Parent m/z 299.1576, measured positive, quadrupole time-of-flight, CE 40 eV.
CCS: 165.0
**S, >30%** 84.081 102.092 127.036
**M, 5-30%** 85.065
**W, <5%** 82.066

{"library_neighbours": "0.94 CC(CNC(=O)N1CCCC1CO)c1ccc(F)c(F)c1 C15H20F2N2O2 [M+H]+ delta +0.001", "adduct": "[M+H]+", "formula": "C15H20F2N2O2", "fragments": "127.036 C7H5F2+; 102.092 C5H12NO+; 85.065 C5H9O+; 84.081 C5H10N+; 82.066 C5H8N+", "smiles": "CC(CNC(=O)N1CCCC1CO)c1ccc(F)cc1F", "name": "(2S)-N-[2-(2,4-difluorophenyl)propyl]-2-(hydroxymethyl)pyrrolidine-1-carboxamide"}
